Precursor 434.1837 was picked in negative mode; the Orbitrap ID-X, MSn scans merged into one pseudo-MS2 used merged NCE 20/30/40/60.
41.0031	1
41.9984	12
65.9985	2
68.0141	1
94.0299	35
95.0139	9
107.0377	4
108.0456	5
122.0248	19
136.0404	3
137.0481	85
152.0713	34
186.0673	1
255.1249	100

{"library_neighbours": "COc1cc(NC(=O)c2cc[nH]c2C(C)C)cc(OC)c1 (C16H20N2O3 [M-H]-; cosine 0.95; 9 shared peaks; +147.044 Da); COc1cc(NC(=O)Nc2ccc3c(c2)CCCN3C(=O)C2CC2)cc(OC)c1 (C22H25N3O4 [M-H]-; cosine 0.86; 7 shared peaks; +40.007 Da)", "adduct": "[M-H]-", "neutral_mass": "435.1907", "candidate_formulas": "C23H25N5O4 (+0.7 ppm), C18H34ClF3NO3P (-1.6 ppm), C11H28F2N9O5P (-2.1 ppm); 70 CHNOPSFCl formulas within 5 ppm", "formula": "C23H25N5O4", "fragments": "255.1249 C14H15N4O-, 152.0713 C8H10NO2-, 137.0481 C7H7NO2-", "name": "3-(3,5-DIMETHOXYPHENYL)-1-{3-[6-(MORPHOLIN-4-YL)PYRIDAZIN-3-YL]PHENYL}UREA", "smiles": "COc1cc(NC(=O)Nc2cccc(-c3ccc(N4CCOCC4)nn3)c2)cc(OC)c1"}
